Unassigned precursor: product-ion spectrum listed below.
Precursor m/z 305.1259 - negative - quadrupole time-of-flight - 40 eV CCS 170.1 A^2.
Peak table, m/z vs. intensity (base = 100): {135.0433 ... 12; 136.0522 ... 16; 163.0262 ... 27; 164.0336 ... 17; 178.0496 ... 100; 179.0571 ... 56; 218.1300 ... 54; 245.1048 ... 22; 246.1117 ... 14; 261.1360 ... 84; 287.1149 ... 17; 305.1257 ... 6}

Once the [M-H]- adduct is accounted for, M = 305.1259 + 1.0073 = 306.1332 Da.
Entry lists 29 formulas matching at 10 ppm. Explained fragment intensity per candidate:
C14H18N4O4 +1.2 ppm, 93%
C14H26O3S2 +2.7 ppm, 80%
C12H17F3N4O2 +9.2 ppm, 57%
C14H18N4O4 (+1.2 ppm, RDBE 8) gives the best fit to the product ions.
Given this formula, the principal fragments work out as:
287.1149 C14H15N4O3-, loss of water (H2O)
261.1360 C13H17N4O2-, loss of carbon dioxide (CO2)
245.1048 C12H13N4O2-, loss of acetic acid (C2H4O2)
179.0571 C7H7N4O2-, loss of C7H10O2
163.0262 C6H3N4O2-, loss of C8H14O2
Rough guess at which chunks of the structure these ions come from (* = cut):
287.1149 *C(=O)CC1(Cc2nc3c([nH]2)c(=O)[nH]c(=O)n3C)CCCC1
261.1360 *CC1(Cc2nc3c([nH]2)c(=O)[nH]c(=O)n3C)CCCC1
245.1048 *C1(Cc2nc3c([nH]2)c(=O)[nH]c(=O)n3C)CCCC1
179.0571 *Cc1nc2c([nH]1)c(=O)[nH]c(=O)n2C
Pretty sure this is Cn1c(=O)[nH]c(=O)c2[nH]c(CC3(CC(=O)O)CCCC3)nc21 - formula checks out as C14H18N4O4.
